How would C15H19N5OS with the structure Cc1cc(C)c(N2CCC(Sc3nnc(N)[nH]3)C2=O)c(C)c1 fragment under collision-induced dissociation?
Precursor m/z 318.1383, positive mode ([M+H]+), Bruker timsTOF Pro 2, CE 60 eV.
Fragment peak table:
**high (> 30 %)** 91.055, 119.086 [C9H11+], 148.113 [C10H14N+], 158.097 [C11H12N+], 202.124 [C13H16NO+]
**mid (5–30 %)** 134.097 [C9H12N+], 144.082 [C10H10N+], 159.105 [C11H13N+]
CCS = 177.7
